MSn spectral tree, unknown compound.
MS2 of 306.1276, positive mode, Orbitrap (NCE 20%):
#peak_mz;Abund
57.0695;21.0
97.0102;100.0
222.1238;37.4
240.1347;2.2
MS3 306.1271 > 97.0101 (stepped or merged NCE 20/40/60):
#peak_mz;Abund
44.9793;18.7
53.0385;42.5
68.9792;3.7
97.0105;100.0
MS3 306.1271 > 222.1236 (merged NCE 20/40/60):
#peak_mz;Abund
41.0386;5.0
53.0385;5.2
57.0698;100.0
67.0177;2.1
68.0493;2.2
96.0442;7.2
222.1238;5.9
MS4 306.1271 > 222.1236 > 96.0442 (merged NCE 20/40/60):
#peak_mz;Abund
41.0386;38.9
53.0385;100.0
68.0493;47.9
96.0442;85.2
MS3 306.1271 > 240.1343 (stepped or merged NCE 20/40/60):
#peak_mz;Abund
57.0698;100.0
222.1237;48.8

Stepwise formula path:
C15H20N3O2S+ -(C10H15N3O2)-> C5H5S+
C15H20N3O2S+ -(C4H4S)-> C11H16N3O2+ -(C6H10N2O)-> C5H6NO+
- Precursor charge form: [M+H]+
- Which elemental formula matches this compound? C15H19N3O2S
- Elucidated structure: C1C(=O)N(Cc2cccs2)CC1c1nc(C(C)(C)C)no1
